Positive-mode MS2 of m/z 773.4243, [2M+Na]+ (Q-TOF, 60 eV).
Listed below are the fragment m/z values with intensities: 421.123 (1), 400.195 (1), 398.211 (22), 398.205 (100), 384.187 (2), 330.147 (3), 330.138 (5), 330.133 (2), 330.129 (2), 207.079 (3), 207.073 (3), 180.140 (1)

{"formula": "C20H29N3O4", "smiles": "O=C(NCCC(=O)N1CCOCC1)NCc1ccccc1OC1CCCC1"}
